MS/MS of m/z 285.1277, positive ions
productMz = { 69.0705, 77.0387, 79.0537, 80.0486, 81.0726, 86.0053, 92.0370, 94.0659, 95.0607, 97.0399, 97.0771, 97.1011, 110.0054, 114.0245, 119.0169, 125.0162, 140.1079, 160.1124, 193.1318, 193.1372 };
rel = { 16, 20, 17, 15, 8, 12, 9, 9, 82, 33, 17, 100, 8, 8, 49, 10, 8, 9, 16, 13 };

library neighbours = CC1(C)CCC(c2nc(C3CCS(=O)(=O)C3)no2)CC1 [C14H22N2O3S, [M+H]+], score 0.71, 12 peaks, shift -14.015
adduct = [M+H]+
neutral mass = 284.1195
formula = C13H20N2O3S
smiles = C1CCCC(c2nc(C3CCS(=O)(=O)C3)no2)CC1
name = 3-(5-cycloheptyl-1,2,4-oxadiazol-3-yl)-1lambda6-thiolane-1,1-dione
instrument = Bruker timsTOF Pro 2
collision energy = 60 eV
ccs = 166.2
